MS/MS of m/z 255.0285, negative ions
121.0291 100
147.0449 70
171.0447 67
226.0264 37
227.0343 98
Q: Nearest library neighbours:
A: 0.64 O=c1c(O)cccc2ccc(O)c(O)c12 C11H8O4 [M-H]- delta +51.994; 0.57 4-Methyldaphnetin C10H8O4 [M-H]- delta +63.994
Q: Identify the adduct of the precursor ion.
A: [M-H]-
Q: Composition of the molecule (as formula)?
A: C14H8O5
Q: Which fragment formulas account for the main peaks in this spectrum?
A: 227.0343 C13H7O4-, 226.0264 C13H6O4-, 121.0291 C7H5O2-
Q: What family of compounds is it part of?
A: Anthraquinones
Q: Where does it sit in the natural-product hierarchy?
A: Polyketides; Polycyclic aromatic polyketides; Anthraquinones and anthrones
Q: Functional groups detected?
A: ketone; phenol; benzene ring
Q: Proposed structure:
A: c1cccc2c1C(=O)c1c(O)cc(O)c(O)c1C2=O
Q: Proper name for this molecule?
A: Purpurin
Q: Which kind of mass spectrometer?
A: Orbitrap ID-X
Q: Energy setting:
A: 60% (normalized)
